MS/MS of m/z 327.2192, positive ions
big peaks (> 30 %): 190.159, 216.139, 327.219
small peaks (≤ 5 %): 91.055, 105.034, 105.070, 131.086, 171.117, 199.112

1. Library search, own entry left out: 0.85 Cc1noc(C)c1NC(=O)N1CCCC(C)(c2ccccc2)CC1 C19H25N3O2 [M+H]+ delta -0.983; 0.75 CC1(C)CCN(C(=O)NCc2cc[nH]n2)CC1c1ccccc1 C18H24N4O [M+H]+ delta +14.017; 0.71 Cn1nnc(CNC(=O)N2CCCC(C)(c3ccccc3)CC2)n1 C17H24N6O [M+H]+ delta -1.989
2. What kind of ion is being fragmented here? [M+H]+
3. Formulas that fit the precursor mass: C19H26N4O (+3.9 ppm), C14H32FN2O3P (-4.7 ppm), C19H34S2 (+5.3 ppm), C11H30N6O3S (+5.9 ppm); 19 CHNOPSFCl formulas within 10 ppm
4. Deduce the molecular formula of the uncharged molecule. C19H26N4O
5. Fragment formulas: 216.139 C14H18NO+; 190.159 C13H20N+; 171.117 C13H15+
6. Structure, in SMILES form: CC1(c2ccccc2)CCCN(C(=O)NCCc2cn[nH]c2)CC1
7. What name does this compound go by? 4-methyl-4-phenyl-N-[2-(1H-pyrazol-4-yl)ethyl]azepane-1-carboxamide
8. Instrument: Bruker timsTOF Pro 2
9. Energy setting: 20 eV
